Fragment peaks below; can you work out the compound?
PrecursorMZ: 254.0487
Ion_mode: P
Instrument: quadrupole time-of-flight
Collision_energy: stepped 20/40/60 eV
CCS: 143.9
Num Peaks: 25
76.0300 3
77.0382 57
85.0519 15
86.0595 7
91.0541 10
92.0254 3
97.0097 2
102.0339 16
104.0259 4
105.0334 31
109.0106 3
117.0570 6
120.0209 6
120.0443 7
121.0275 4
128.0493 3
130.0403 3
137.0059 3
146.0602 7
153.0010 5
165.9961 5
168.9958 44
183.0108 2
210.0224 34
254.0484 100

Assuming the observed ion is [M+H-CH3OH]+, M is 254.0487 + 31.0189 = 285.0676 Da.
10 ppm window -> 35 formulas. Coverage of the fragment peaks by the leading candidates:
C11H13FN3O3P -0.8 ppm, 77%
C12H13ClFN3O2 -1.4 ppm, 90%
C12H15NO5S +1.9 ppm, 93%
C14H12N3O2P +3.2 ppm, 88%
C12H13ClFN3O2 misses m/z 153.0010; C12H15NO5S gets it as C7H5O2S+.
The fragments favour C12H15NO5S (+1.9 ppm; RDBE 6).
Fragment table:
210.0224 C9H8NO3S+, loss of C2H4O
168.9958 C7H5O3S+, loss of C4H7NO
105.0334 C7H5O+, loss of C4H7NO3S; benzoyl
91.0541 C7H7+, loss of C4H5NO4S
86.0595 C4H8NO+, loss of C7H4O3S
85.0519 C4H7NO+, loss of C7H5O3S
77.0382 C6H5+, loss of C5H7NO4S; phenyl
Pieces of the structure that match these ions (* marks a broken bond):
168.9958 *C(=O)c1ccccc1S(*)(=O)=O
105.0334 *C(=O)c1ccccc1*
86.0595 *N1CCOCC1
85.0519 *N1CCOCC1
Assigned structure COC(=O)c1ccccc1S(=O)(=O)N1CCOCC1; molecular formula C12H15NO5S.
